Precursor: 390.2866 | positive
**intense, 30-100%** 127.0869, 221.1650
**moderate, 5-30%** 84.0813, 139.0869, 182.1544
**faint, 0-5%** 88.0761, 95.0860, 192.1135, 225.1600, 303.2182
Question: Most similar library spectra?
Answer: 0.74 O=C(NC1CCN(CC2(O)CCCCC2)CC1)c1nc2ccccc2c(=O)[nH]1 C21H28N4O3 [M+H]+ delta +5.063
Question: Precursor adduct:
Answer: [M+H]+
Question: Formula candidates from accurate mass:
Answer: C21H35N5O2 (+0.6 ppm), C16H36ClN9 (+2.8 ppm), C18H36F5N3 (-9.3 ppm); 14 CHNOPSFCl formulas within 10 ppm
Question: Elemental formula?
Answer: C21H35N5O2
Question: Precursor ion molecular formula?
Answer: C21H36N5O2+
Question: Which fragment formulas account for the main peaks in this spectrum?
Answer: 221.1650 C13H21N2O+; 182.1544 C11H20NO+; 127.0869 C6H11N2O+
Question: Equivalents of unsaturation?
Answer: 7
Question: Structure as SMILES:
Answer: Cc1nccn1CC1CCCN1C(=O)NCC1(N2CCOCC2)CCCCC1
Question: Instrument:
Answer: Bruker timsTOF Pro 2
Question: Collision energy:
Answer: 40 eV
Question: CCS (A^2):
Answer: 188.6
